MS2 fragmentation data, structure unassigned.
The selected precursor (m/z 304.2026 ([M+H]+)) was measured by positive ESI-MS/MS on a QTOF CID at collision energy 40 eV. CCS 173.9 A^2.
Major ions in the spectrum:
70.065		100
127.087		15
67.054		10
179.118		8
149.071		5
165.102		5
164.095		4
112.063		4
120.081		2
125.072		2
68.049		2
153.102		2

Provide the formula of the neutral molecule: C17H25N3O2. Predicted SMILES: COc1c(C2CCCN2C(=O)CC2C=CCC2)c(C)nn1C.
